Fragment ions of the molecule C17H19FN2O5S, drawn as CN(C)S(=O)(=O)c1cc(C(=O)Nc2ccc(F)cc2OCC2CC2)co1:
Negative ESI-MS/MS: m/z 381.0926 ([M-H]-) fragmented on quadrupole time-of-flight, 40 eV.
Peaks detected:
mz = 63.963, y = 12, ion = O2S- | mz = 67.016, y = 7 | mz = 108.012, y = 71, ion = C2H6NO2S- | mz = 152.015, y = 100 | mz = 174.022, y = 40, ion = C6H8NO3S- | mz = 190.025, y = 8 | mz = 309.031, y = 77 | mz = 325.032, y = 7, ion = C13H10FN2O5S-
CCS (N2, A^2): 195.8
